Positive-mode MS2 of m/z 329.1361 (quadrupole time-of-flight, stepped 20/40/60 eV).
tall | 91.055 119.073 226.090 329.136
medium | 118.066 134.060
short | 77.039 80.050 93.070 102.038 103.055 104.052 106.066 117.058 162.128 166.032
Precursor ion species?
[M+H]+
Monoisotopic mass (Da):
328.1279
PRECURSOR_FORMULA:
C15H25N2O2S2+
Major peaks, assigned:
226.090 C11H16NO2S+; 119.073 C8H9N+; 118.066 C8H8N+; 106.066 C7H8N+; 93.070 C7H9+; 91.055 C7H7+
Assign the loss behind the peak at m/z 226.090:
C4H9NS
Formula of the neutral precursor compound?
C15H24N2O2S2
Degree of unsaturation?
5
What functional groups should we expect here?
tertiary amine, aniline nitrogen, sulfonamide, thioether, benzene ring
Putative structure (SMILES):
N1(Cc2ccc(C)c(NS(=O)(=O)CCC)c2)CCSCC1
Any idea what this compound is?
N-{2-methyl-5-[(thiomorpholin-4-yl)methyl]phenyl}propane-1-sulfonamide
